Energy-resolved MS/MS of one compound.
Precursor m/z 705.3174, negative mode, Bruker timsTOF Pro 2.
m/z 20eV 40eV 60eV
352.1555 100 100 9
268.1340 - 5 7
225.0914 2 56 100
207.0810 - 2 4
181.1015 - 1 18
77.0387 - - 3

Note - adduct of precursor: [2M-H]-. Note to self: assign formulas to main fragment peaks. 352.1555 C21H22NO4-; 181.1015 C14H13-. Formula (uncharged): C21H23NO4. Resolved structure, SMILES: O=C(O)CC1CN(C(=O)c2ccccc2CCc2ccccc2)CCO1.
